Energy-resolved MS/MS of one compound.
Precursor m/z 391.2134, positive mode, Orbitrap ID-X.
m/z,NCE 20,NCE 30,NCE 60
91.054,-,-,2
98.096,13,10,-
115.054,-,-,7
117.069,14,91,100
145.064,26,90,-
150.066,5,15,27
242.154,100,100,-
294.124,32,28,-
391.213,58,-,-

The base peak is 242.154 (C16H20NO+) when the collision energy is low and 117.069 (C9H9+) when it is high.
{"adduct": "[M+H]+", "fragments": "294.124 C17H16N3O2+, 242.154 C16H20NO+, 150.066 C7H8N3O+, 145.064 C10H9O+, 117.069 C9H9+, 98.096 C6H12N+", "formula": "C23H26N4O2", "smiles": "Cc1cn2nc(OCC3CCN(C(=O)C4(c5ccccc5)CC4)CC3)ccc2n1"}
